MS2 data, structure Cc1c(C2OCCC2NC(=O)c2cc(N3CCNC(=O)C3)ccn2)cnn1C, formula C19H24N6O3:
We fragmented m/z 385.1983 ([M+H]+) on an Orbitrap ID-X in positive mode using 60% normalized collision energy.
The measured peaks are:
| m/z | rel. int. |
|---|---|
| 194.092 | 999 |
| 109.076 | 329 |
| 148.087 | 98 |
| 147.091 | 57 |
| 135.091 | 56 |
| 56.049 | 56 |
| 137.071 | 46 |
| 119.060 | 44 |
